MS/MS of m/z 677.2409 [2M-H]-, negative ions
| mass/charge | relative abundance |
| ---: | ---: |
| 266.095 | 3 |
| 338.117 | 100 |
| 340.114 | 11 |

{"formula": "C17H22ClNO4", "precursor_ion": "C34H43Cl2N2O8-", "groups": "carboxylic acid, amide, benzene ring, aryl chloride", "smiles": "Cc1cc(Cl)c(C(=O)N(CCC(=O)O)C2CCOCC2)cc1C", "instrument": "Bruker timsTOF Pro 2", "collision_energy": "20 eV", "ccs": "252.8"}
